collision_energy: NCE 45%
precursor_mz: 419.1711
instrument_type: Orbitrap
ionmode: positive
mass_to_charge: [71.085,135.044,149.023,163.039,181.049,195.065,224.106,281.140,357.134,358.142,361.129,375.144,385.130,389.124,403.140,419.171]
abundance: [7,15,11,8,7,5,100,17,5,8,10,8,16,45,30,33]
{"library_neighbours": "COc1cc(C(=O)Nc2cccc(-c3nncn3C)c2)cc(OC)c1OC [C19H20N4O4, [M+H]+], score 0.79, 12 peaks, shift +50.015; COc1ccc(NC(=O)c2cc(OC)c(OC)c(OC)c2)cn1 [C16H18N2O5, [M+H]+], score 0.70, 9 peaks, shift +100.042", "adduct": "[M+H]+", "candidate_formulas": "C23H22N4O4 (-0.7 ppm), C18H23ClN8O2 (+1.4 ppm), C17H23N8O3P (+1.8 ppm), C18H37Cl2O2PS (+2.2 ppm), C18H31ClN4OS2 (+2.5 ppm); 78 CHNOPSFCl formulas within 5 ppm", "formula": "C23H22N4O4", "precursor_ion": "C23H23N4O4+", "fragments": "403.140 C22H19N4O4+; 389.124 C21H17N4O4+; 385.130 C22H17N4O3+; 375.144 C21H19N4O3+; 361.129 C20H17N4O3+; 163.039 C9H7O3+; 149.023 C8H5O3+; 135.044 C8H7O2+", "smiles": "COc1cc(C(=O)Nc2ccc(-c3cn4ccc(C)nc4n3)cc2)cc(OC)c1OC"}
